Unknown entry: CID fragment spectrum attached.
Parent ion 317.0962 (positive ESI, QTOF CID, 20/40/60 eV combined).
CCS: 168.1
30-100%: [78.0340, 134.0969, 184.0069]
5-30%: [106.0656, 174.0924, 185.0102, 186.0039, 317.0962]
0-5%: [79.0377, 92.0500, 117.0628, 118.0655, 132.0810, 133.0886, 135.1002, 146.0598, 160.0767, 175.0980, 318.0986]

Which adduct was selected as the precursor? [M+H]+. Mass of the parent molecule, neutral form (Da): 316.0882. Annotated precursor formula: C16H17N2O3S+. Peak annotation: 184.0069 C7H6NO3S+, 134.0969 C9H12N+, 78.0340 C5H4N+. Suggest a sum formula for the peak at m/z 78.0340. C5H4N+. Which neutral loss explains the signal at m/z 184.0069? C9H11N. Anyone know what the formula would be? C16H16N2O3S. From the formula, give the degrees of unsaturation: 10. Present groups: amide, benzene ring, pyridine. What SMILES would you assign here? O=C(CS(=O)(=O)c1ccccn1)N1CCCc2ccccc21.
